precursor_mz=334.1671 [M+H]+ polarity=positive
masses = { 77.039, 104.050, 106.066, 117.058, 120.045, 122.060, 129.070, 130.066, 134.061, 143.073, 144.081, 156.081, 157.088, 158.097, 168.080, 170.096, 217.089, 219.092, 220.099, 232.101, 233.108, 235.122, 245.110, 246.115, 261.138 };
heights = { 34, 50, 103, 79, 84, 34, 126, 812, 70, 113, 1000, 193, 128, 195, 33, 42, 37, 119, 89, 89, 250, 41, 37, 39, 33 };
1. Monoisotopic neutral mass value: 333.1590
2. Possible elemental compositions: C19H19N5O (+2.6 ppm), C10H26Cl2FN7 (-3.8 ppm), C8H25ClFN9S (-8.4 ppm), C17H29Cl2NO (-8.4 ppm); 36 CHNOPSFCl formulas within 10 ppm
3. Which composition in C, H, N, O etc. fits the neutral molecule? C19H19N5O
4. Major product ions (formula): 158.097 C11H12N+, 157.088 C11H11N+, 156.081 C11H10N+, 144.081 C10H10N+, 143.073 C10H9N+, 130.066 C9H8N+, 129.070 C10H9+, 117.058 C8H7N+
5. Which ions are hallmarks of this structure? 130.066 = indolylmethyl (quinolinium), 77.039 = phenyl
6. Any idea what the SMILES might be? O=C(Cn1nnc2ccccc21)NCCCc1c[nH]c2ccccc12
7. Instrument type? Bruker timsTOF Pro 2
8. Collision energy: 40 eV
9. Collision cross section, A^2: 173.1
